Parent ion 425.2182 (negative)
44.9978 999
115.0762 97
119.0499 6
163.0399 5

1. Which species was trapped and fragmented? [M+HCOO]-
2. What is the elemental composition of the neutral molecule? C21H32O6
3. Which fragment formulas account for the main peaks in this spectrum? 115.0762 C6H11O2-; 44.9978 CHO2-
4. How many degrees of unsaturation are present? 6
5. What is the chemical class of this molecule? Naphthofurans
6. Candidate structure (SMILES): CCCCCC(=O)OC1C=C2C(=O)OCC2(O)C2(C)CCC(O)C(C)(C)C12
7. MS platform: Orbitrap ID-X
8. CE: NCE 60
